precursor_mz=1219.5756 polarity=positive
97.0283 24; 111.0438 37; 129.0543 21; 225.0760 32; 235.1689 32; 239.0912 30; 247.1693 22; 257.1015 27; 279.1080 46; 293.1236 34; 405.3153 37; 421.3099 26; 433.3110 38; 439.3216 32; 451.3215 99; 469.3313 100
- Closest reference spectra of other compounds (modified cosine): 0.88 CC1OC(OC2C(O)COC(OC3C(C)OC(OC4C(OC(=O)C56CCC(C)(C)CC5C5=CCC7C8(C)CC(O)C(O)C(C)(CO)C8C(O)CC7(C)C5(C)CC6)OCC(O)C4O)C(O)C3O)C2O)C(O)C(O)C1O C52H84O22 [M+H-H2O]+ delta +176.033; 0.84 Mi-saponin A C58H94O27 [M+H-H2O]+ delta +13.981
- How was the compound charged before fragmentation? [M+H-H2O]+
- Assigned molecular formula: C58H92O28
- Determine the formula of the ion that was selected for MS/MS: C58H91O27+
- Which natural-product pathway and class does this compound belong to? Terpenoids / Triterpenoids
- Structure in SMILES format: CC1(C)CCC2(C(=O)OC3OCC(O)C(O)C3OC3OC(C)C(OC4OCC(O)C(OC5OC(C)C(O)C(O)C5O)C4O)C(O)C3O)CCC3(C)C(=CCC4C5(C)CC(O)C(OC6OC(C(=O)O)C(O)C(O)C6O)C(C)(CO)C5C(O)CC43C)C2C1
- Name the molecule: Butyroside C
- Which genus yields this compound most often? Mimusops
- MS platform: Orbitrap ID-X
- CE: NCE 20%
